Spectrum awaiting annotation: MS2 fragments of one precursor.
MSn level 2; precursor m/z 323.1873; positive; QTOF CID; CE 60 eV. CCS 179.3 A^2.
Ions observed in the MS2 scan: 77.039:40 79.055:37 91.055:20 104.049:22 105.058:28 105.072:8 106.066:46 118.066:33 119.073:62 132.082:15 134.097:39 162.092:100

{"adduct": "[M+H]+", "formula": "C19H22N4O", "smiles": "CCN(C)c1ccc(C(=O)N(CCC#N)Cc2ccccn2)cc1"}
